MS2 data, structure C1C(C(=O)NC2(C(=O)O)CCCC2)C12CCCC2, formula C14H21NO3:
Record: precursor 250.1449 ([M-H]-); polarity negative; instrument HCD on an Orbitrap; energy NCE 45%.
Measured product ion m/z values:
| m/z | rel. int. |
|---|---|
| 128.0712 | 100 |
| 250.1441 | 69 |
| 206.1543 | 51 |
| 138.0919 | 49 |
| 41.9981 | 40 |
| 110.0607 | 36 |
| 204.1386 | 19 |
| 134.0242 | 18 |
| 111.0447 | 14 |
| 83.0497 | 14 |
